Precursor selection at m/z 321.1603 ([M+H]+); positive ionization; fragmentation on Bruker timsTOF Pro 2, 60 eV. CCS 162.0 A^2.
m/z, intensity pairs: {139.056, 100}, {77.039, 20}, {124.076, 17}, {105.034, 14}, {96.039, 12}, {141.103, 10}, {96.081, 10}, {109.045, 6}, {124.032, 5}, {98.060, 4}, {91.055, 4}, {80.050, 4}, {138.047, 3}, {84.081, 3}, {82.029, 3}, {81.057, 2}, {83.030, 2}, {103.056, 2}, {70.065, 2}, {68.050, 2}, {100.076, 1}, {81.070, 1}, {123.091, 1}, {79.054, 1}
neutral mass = 320.1536
fragments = 139.056 C8H8FO+, 124.076 C7H10NO+, 77.039 C6H5+
formula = C17H21FN2O3
groups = amide, lactam, methoxy, benzene ring, piperidine, aryl fluoride
smiles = C12CNC(=O)C1CCCN2C(=O)CCc1ccc(OC)c(F)c1
